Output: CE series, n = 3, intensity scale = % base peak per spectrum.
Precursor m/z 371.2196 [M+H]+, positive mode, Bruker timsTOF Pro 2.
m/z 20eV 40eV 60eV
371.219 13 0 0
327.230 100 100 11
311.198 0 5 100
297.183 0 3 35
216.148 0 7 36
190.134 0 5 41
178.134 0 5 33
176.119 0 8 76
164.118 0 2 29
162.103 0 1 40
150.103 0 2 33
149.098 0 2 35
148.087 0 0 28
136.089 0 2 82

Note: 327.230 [C18H27N6+] is the top peak at low CE, replaced by 311.198 [C17H23N6+] once the energy is high.
Base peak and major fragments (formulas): 327.230 C18H27N6+; 311.198 C17H23N6+; 297.183 C16H21N6+; 216.148 C13H18N3+; 190.134 C11H16N3+; 178.134 C10H16N3+; 176.119 C10H14N3+; 164.118 C9H14N3+
What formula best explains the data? C19H26N6O2
SMILES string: CC(C)(C)c1cc(N2CCC(c3nncn3C3CC3)CC2)nc(C(=O)O)n1
